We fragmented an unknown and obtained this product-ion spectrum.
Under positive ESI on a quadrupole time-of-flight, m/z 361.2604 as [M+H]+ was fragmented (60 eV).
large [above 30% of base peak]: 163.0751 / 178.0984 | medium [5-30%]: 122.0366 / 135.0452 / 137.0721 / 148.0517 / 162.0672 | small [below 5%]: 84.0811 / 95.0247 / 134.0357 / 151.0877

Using [M+H]+, the arithmetic 361.2604 - 1.0073 gives 360.2531 Da for M.
formula_candidates=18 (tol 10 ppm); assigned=C20H32N4O2; error=+1.7 ppm; rdbe=7
Proposed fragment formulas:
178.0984 C9H12N3O+, loss of C11H21NO
163.0751 C10H11O2+, loss of C10H22N4
162.0672 C8H8N3O+, loss of C12H25NO
148.0517 C7H6N3O+, loss of C13H27NO
122.0366 C5H4N3O+, loss of C15H29NO
Observed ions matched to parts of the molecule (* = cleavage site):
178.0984 *C(=O)Nc1cnc(C(C)(C)C)nc1
122.0366 *C(=O)Nc1cnc(*)nc1
Correct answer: CC(C)(C)c1ncc(NC(=O)N2CCC(OCC3CCCC3)CC2)cn1 with formula C20H32N4O2
